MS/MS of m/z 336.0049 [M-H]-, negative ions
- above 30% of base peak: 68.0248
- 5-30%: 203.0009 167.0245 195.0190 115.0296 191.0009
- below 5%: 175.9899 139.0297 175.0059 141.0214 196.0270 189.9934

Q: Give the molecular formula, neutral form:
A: C13H9Cl2N5O2
Q: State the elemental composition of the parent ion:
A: C13H8Cl2N5O2-
Q: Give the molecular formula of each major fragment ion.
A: 203.0009 C10H4ClN2O-, 195.0190 C11H3N2O2-, 175.9899 C9H3ClNO-, 68.0248 C2H2N3-
Q: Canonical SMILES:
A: Cc1onc(-c2c(Cl)cccc2Cl)c1C(=O)Nn1cnnc1
Q: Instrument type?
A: Orbitrap ID-X
Q: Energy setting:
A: 60% (normalized)
